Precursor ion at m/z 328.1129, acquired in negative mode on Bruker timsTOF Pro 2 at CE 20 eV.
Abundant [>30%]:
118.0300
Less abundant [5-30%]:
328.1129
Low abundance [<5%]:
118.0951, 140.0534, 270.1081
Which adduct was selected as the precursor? [M-H]-
Elemental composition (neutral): C17H19N3O2S
For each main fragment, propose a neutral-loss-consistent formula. 270.1081 C15H16N3S-, 118.0300 C7H4NO-
What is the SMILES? CC(C)(C)c1csc(CNC(=O)COc2ccccc2C#N)n1
Name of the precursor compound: N-[(4-tert-butyl-1,3-thiazol-2-yl)methyl]-2-(2-cyanophenoxy)acetamide
